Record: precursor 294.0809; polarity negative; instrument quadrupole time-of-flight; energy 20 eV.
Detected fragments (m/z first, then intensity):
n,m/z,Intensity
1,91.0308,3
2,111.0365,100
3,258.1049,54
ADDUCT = [M+Cl]-
FORMULA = C14H14FN3O
PRECURSOR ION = C14H14ClFN3O-
FRAGMENTS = 258.1049 C14H13FN3O-; 111.0365 C5H4FN2-
SMILES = CC(NC(=O)Nc1ccncc1F)c1ccccc1
NAME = 3-(3-fluoropyridin-4-yl)-1-[(1R)-1-phenylethyl]urea
